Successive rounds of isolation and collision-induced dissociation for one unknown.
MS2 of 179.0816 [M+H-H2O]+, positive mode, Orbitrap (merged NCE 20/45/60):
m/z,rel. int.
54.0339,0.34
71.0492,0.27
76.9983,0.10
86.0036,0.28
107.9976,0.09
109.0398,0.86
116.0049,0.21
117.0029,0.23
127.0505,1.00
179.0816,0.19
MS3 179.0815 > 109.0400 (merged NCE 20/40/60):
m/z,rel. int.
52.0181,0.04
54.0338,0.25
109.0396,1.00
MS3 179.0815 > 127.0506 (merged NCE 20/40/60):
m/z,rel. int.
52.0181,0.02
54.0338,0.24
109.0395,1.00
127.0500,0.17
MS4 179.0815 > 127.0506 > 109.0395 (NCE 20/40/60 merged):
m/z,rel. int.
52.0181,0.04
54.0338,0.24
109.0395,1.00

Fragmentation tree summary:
C9H11N2O2+ -(C4H6O)-> C5H5N2O+
C9H11N2O2+ -(C4H4)-> C5H7N2O2+ -(H2O)-> C5H5N2O+
FORMULA: C9H12N2O3
SMILES: Cn1nc(C(=O)O)cc1C1CCCO1
